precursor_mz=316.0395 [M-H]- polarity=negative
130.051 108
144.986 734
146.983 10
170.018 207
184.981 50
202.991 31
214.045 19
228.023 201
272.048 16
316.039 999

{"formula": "C13H13ClFNO5", "smiles": "N1(C(=O)COc2ccc(F)c(Cl)c2)CCOC(C(=O)O)C1", "instrument": "Bruker timsTOF Pro 2", "collision_energy": "20 eV", "ccs": "166.5"}
